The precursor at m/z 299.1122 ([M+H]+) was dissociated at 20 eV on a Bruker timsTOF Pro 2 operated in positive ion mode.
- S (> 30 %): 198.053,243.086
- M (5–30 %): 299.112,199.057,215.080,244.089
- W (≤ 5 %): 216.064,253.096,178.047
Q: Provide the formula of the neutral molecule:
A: C13H13F3N4O
Q: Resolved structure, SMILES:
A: CCC(=O)NCc1cn(-c2cccc(C(F)(F)F)c2)nn1
